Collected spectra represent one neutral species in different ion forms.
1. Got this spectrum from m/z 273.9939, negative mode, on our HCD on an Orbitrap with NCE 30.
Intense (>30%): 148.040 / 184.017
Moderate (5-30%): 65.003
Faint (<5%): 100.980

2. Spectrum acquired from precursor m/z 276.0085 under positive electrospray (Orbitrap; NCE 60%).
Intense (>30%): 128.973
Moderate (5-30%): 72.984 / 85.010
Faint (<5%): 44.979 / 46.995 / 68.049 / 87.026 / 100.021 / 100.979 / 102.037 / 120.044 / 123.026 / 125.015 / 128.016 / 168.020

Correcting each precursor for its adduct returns 275.0012 from 273.9939 as [M-H]-; 275.0012 from 276.0085 as [M+H]+.
1. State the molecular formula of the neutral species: C10H10ClNO4S
2. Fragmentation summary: from the [M+H]+ precursor, 128.973 C5H2ClO2+; 102.037 C4H8NS+; 85.010 C4H5S+; 72.984 C3H2Cl+
3. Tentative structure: O=C(NC1(C(=O)O)CCSC1)c1ccc(Cl)o1
